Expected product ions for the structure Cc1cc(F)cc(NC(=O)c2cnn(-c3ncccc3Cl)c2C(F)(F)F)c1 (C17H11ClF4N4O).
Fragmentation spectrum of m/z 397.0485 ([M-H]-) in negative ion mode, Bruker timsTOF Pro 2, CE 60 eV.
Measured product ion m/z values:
236.0055 410 (C10HF3N3O-); 210.0294 281; 205.9924 999 (C9H2ClFN3-); 170.0153 440; 140.0251 536 (C8H2N3-); 127.0066 542; 124.0557 212 (C7H7FN-); 91.0301 559
CCS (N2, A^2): 188.5
